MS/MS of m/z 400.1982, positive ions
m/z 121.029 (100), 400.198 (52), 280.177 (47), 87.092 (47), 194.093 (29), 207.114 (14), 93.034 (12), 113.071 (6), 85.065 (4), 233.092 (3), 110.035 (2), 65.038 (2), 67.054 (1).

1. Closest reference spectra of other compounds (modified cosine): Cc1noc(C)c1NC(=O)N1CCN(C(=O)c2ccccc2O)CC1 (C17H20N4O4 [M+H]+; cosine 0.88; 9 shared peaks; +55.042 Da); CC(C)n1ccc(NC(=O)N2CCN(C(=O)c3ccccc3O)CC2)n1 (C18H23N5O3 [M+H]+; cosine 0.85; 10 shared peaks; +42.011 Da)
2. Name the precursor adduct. [M+H]+
3. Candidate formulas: C20H25N5O4 (+0.7 ppm), C16H32F2N3O2PS (-2.9 ppm), C15H31FN3O6P (-6.3 ppm), C21H23F2N5O (+9.7 ppm); 77 CHNOPSFCl formulas within 10 ppm
4. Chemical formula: C20H25N5O4
5. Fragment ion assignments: 280.177 C13H22N5O2+, 121.029 C7H5O2+, 87.092 C4H11N2+
6. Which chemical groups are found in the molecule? amide; phenol; urea; benzene ring; piperazine; pyrazole
7. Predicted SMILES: c1(NC(=O)N2CCN(C(=O)c3ccc(O)cc3)CC2)cnn(CC2CCCO2)c1
8. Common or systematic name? 4-(4-hydroxybenzoyl)-N-{1-[(oxolan-2-yl)methyl]-1H-pyrazol-4-yl}piperazine-1-carboxamide
9. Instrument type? Bruker timsTOF Pro 2
10. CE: 20/40/60 eV combined
11. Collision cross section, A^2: 201.9
